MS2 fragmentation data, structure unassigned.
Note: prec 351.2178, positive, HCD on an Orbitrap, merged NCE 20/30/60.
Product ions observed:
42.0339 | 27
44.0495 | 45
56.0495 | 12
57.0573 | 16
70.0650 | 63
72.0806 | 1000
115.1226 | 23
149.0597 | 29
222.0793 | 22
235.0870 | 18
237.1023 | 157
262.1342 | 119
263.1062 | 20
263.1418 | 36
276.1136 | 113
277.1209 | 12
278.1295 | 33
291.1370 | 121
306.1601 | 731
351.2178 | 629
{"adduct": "[M+H]+", "neutral_mass": "350.2107", "precursor_ion": "C21H27N4O+", "formula": "C21H26N4O", "groups": "methoxy; tertiary amine; benzene ring; pyrimidine", "name": "N-[2-(DIMETHYLAMINO)ETHYL]-N-ETHYL-2-(4-METHOXYPHENYL)QUINAZOLIN-4-AMINE", "smiles": "CCN(CCN(C)C)c1nc(-c2ccc(OC)cc2)nc2ccccc12"}
